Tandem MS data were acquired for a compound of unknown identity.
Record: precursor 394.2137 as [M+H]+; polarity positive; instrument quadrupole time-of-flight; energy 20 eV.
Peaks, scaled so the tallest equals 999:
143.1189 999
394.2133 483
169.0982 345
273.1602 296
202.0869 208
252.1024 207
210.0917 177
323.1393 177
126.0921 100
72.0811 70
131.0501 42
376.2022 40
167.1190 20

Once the [M+H]+ adduct is accounted for, M = 394.2137 - 1.0073 = 393.2064 Da.
Formula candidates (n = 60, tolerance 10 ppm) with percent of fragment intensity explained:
C16H27N9OS +1.3 ppm, 100%
C23H27N3O3 +3.0 ppm, 100%
C13H25F2N9O3 +4.0 ppm, 91%
C18H28ClN7O +5.2 ppm, 93%
C17H28N7O2P +5.6 ppm, 92%
Candidate C23H27N3O3 preferred (+3.0 ppm, RDBE 12); candidates such as C16H27N9OS achieve the same coverage only with more heteroatom kinds.
Fragment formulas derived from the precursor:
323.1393 C19H19N2O3+, loss of pyrrolidine (C4H9N)
273.1602 C16H21N2O2+, loss of C7H7NO
252.1024 C16H14NO2+, loss of C7H14N2O
210.0917 C14H12NO+, loss of C9H16N2O2
202.0869 C12H12NO2+, loss of C11H16N2O
169.0982 C8H13N2O2+, loss of C15H15NO
143.1189 C7H15N2O+, loss of C16H13NO2
126.0921 C7H12NO+, loss of C16H16N2O2
72.0811 C4H10N+, loss of C19H18N2O3
Assign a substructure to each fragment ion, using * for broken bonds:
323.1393 *C(=O)CCNC(=O)CC(NC(=O)c1ccccc1)c1ccccc1
273.1602 *C(CC(=O)NCCC(=O)N1CCCC1)c1ccccc1
252.1024 *C(=O)CC(NC(=O)c1ccccc1)c1ccccc1
210.0917 *C(NC(=O)c1ccccc1)c1ccccc1
Conclusion: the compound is O=C(CC(NC(=O)c1ccccc1)c1ccccc1)NCCC(=O)N1CCCC1, formula C23H27N3O3.
